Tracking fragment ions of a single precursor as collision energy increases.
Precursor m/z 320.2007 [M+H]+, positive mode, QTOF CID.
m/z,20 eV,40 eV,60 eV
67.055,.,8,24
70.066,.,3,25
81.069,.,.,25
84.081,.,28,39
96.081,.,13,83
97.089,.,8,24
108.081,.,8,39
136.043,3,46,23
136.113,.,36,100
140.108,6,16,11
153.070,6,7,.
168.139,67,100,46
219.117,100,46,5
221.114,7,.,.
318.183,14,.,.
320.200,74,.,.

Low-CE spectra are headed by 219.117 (C9H19N2O2S+); high-CE spectra are headed by 136.113 (C9H14N+).
{"formula": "C14H29N3O3S", "smiles": "O=S(=O)(CC)NCCNC1CCCC1N1CCC(OC)C1", "name": "N-(2-{[(1R,2S)-2-(3-methoxypyrrolidin-1-yl)cyclopentyl]amino}ethyl)ethane-1-sulfonamide"}
